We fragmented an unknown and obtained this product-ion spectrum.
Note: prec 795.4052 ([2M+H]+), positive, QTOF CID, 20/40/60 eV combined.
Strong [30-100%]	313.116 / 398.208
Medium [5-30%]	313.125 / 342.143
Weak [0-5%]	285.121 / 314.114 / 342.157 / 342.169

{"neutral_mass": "397.2002", "fragments": "398.208 C22H28N3O4+, 342.143 C18H20N3O4+", "formula": "C22H27N3O4", "groups": "amide, lactam, methoxy, benzene ring, pyridine", "smiles": "COc1cc(OC)cc(-c2cccc(NC(=O)C3CC(=O)N(C(C)(C)C)C3)n2)c1", "name": "1-tert-butyl-N-[6-(3,5-dimethoxyphenyl)pyridin-2-yl]-5-oxopyrrolidine-3-carboxamide"}
